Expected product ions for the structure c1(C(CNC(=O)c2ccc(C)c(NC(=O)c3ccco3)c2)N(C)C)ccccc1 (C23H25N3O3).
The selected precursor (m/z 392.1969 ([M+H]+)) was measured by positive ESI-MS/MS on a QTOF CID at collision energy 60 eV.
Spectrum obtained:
above 30% of base peak: [200.0712 [C12H10NO2+]	95.0139 [C5H3O2+]	172.0767 [C11H10NO+]	228.0665 [C13H10NO3+]	144.0815 [C10H10N+]]
5-30%: [81.0346	77.0398 [C6H5+]	79.0555 [C6H7+]	107.0502	127.0552	157.0597	129.0702 [C10H9+]	143.0738 [C10H9N+]	117.0710 [C9H9+]	128.0623	185.0480 [C11H7NO2+]]
